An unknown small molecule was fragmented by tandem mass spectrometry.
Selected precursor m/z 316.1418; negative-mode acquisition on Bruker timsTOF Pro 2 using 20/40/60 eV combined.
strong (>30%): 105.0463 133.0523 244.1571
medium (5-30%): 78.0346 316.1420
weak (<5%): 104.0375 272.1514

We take [M-H]-, so the intact neutral weighs 316.1418 + 1.0073 = 317.1491 Da.
Entry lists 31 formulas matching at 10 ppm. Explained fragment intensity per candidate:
C15H19N5O3 +0.9 ppm, 100%
C12H20FN5O4 -2.7 ppm, 100%
C13H24N3O4P -4.3 ppm, 100%
Tied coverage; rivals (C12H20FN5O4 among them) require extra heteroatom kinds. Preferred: C15H19N5O3, +0.9 ppm, RDBE 9.
Fragment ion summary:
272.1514 C14H18N5O-, loss of carbon dioxide (CO2)
244.1571 C13H18N5-, loss of C2O3
133.0523 C6H5N4-, loss of C9H13NO3
78.0346 C5H4N-, loss of C10H14N4O3
Assign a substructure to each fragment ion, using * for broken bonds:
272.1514 *CN(C(=O)c1ccnc2c1nnn2C)C1CCCCC1
133.0523 *c1ccnc2c1nnn2C
Our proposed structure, Cn1nnc2c(C(=O)N(CC(=O)O)C3CCCCC3)ccnc21, matches the formula C15H19N5O3.
